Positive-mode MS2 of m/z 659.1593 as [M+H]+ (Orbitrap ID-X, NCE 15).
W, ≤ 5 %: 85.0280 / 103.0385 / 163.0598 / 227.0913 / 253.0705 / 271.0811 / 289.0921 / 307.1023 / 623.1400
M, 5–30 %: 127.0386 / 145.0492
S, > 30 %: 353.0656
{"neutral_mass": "658.1534", "formula": "C31H30O16", "fragments": "353.0656 C19H13O7+; 145.0492 C6H9O4+; 127.0386 C6H7O3+", "class": "Phenylpropanoids and polyketides > Coumarins and derivatives > Coumarin glycosides", "np_class": "Shikimates and Phenylpropanoids; Coumarins; Simple coumarins", "smiles": "COc1cc2cc(Oc3ccc4ccc(=O)oc4c3)c(=O)oc2cc1OC1OC(COC(=O)CC(C)(O)CC(=O)O)C(O)C(O)C1O", "name": "HY-N8128", "main_family": "Thymelaeaceae"}
